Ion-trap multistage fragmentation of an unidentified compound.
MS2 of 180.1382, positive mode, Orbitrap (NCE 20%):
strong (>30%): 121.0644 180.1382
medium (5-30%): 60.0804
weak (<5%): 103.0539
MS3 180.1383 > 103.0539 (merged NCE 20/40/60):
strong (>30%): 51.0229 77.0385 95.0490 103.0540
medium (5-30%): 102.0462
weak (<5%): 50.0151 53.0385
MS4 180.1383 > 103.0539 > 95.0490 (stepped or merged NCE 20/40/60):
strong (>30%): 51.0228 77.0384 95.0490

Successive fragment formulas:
C11H18NO+ -(C3H11NO)-> C8H7+
What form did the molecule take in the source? [M]+. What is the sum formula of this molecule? C11H18NO+. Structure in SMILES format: C[N+](C)(C)CCc1ccc(O)cc1. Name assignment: Candicine. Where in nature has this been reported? Zanthoxylum rhoifolium, Zanthoxylum martinicense.
